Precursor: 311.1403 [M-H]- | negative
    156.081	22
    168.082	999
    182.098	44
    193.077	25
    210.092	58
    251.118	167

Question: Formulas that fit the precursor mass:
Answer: C18H20N2O3 (+0.6 ppm), C13H21ClN6O (+3.3 ppm), C16H17FN6 (-7.4 ppm); 38 CHNOPSFCl formulas within 10 ppm
Question: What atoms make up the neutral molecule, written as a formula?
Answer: C18H20N2O3
Question: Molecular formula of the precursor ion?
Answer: C18H19N2O3-
Question: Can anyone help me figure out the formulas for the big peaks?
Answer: 251.118 C16H15N2O-, 168.082 C12H10N-
Question: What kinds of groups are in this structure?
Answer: amide; alcohol; benzene ring; pyridine
Question: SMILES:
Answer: Cc1nc(-c2ccccc2)ccc1C(=O)NC1(CO)CCOC1
Question: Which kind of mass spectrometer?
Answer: Bruker timsTOF Pro 2
Question: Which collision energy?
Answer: 40 eV
Question: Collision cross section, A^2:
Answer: 180.6
